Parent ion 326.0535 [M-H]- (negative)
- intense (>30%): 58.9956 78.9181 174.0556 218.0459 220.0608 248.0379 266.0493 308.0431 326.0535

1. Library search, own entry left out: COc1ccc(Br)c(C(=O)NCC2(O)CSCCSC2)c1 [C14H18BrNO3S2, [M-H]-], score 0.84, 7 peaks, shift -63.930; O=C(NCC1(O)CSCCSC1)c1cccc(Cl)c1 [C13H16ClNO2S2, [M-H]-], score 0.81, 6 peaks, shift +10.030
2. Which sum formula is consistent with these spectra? C14H17NO4S2
3. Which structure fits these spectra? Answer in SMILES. O=C(NCC1(O)CSCCSC1)c1ccc2c(c1)OCO2
4. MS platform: Orbitrap ID-X
5. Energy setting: merged NCE 20/30/60
